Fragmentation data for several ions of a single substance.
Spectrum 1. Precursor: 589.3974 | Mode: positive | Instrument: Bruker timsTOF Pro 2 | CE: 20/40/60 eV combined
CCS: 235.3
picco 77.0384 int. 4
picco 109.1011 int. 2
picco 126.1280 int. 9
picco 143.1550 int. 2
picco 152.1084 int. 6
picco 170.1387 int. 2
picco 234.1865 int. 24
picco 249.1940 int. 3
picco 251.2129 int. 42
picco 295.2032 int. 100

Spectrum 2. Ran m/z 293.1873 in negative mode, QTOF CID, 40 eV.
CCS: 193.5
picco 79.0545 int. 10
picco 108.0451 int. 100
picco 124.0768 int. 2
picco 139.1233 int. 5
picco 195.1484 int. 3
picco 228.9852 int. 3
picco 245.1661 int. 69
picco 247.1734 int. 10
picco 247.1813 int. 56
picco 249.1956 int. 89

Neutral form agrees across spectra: 294.1951 from 589.3974 as [2M+H]+, 294.1946 from 293.1873 as [M-H]-.
formula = C16H26N2O3
fragments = from the [M-H]- precursor, 249.1956 C15H25N2O-; 247.1813 C15H23N2O-; 245.1661 C15H21N2O-; 108.0451 C6H6NO-; 79.0545 C6H7-
smiles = NCC1CCC(CNC(=O)C2(C(=O)O)CC=CCC2)CC1
name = 1-({[(1r,4r)-4-(aminomethyl)cyclohexyl]methyl}carbamoyl)cyclohex-3-ene-1-carboxylic acid
